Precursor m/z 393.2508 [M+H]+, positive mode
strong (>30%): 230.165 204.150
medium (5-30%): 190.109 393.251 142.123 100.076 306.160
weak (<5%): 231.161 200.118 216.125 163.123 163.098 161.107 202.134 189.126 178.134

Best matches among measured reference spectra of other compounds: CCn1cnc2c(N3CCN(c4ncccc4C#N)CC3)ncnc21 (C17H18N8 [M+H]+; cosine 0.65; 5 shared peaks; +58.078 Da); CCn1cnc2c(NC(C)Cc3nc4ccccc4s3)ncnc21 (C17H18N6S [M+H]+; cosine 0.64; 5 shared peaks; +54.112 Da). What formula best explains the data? C21H28N8. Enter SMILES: CCc1c(C)nc(C2CC2)nc1N1CCN(c2c(C)c(C)nc3ncnn23)CC1. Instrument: Orbitrap ID-X. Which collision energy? NCE 45.
